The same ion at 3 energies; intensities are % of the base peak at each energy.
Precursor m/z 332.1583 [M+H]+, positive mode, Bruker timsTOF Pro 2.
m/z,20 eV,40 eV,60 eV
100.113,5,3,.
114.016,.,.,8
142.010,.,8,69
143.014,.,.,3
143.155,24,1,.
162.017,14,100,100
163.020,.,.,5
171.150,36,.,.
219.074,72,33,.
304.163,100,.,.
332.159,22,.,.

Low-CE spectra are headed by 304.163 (C14H21F3N3O+); high-CE spectra are headed by 162.017 (C6H3F3NO+).
1. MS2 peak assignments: 304.163 C14H21F3N3O+, 219.074 C9H10F3N2O+, 171.150 C9H19N2O+, 162.017 C6H3F3NO+, 143.155 C8H19N2+, 142.010 C6H2F2NO+
2. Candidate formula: C15H20F3N3O2
3. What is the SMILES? CC(C)CC1C(=O)NCCCN1C(=O)c1c[nH]c(C(F)(F)F)c1
